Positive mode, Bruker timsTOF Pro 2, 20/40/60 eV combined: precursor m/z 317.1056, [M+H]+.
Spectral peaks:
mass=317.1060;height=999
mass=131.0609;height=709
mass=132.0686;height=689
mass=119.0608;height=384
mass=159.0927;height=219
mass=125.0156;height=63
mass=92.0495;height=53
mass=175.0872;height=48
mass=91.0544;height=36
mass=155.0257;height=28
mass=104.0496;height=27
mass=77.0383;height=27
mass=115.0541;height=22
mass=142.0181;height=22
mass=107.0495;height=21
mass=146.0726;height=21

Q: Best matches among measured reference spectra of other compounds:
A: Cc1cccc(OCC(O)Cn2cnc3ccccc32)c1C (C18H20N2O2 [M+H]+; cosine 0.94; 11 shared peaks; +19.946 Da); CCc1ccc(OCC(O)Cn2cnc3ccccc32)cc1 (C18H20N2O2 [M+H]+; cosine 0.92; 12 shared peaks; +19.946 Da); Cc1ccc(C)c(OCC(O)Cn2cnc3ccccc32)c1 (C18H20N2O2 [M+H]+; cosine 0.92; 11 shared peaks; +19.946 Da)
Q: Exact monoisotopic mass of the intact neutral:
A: 316.0979
Q: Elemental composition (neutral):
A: C17H17ClN2O2
Q: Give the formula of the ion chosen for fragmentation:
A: C17H18ClN2O2+
Q: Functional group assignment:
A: alcohol, benzene ring, imidazole, aryl chloride
Q: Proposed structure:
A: Cc1cc(OCC(O)Cn2cnc3ccccc32)ccc1Cl
Q: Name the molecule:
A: 1-(1H-1,3-benzodiazol-1-yl)-3-(4-chloro-3-methylphenoxy)propan-2-ol
